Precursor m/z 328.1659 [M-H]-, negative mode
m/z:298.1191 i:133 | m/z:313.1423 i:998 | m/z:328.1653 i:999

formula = C18H23N3O3
fragments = 313.1423 C17H19N3O3-; 298.1191 C16H16N3O3-
neutral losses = CH3 (a methyl radical) to 313.1423
smiles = COc1cc(Nc2cc(C3CCC3)nc(C)n2)cc(OC)c1OC
instrument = Orbitrap ID-X
collision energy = NCE 20
